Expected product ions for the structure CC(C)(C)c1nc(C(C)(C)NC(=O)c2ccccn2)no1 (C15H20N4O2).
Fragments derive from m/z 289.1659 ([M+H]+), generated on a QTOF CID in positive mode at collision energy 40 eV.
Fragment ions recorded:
78.0347 999
105.0454 50
106.0296 757
123.0560 150
135.0923 21
163.0872 154
167.1186 147
Ion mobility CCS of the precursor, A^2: 169.7
